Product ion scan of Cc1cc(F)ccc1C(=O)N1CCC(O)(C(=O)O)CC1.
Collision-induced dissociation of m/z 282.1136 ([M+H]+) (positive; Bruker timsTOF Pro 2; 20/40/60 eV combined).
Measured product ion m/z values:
282.1137 14
137.0401 100
109.0452 51
83.0292 12
Ion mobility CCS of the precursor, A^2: 161.8
